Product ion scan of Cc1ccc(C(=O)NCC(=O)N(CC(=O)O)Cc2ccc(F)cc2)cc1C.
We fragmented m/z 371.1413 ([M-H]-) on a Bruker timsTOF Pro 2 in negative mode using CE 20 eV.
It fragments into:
148.077 (5, C9H10NO-), 164.052 (4, C9H7FNO-), 178.067 (4, C10H9FNO-), 182.063 (9, C9H9FNO2-), 188.072 (30, C11H10NO2-), 327.152 (100, C19H20FN2O2-), 371.142 (57, C20H20FN2O4-)
Collision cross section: 194.2
